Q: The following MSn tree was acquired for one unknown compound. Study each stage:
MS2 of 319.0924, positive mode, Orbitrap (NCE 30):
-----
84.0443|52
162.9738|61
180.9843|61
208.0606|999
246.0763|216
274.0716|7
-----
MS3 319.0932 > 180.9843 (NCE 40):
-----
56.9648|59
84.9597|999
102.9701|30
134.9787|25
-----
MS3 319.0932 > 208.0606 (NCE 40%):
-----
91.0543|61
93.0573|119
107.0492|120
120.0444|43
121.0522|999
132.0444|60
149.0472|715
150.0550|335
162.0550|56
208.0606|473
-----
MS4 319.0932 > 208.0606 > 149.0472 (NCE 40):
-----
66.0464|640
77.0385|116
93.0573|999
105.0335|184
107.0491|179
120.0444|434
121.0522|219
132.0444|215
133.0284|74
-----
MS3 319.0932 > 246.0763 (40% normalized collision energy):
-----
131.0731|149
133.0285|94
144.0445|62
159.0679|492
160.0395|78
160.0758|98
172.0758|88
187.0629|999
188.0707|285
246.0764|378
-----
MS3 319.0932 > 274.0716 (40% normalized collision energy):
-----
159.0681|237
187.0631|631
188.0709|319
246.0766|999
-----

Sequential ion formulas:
C15H15N2O6+ -(C5H5NO2)-> C10H10NO4+ -(C2H3O2)-> C8H7NO2+
C15H15N2O6+ -(C2H3NO2)-> C13H12NO4+
C15H15N2O6+ -(CH3NO)-> C14H12NO5+
Adduct: [M+H]+
Formula: C15H14N2O6
Smiles: O=C(O)COc1cccc2c1CN(C1CCC(=O)NC1=O)C2=O
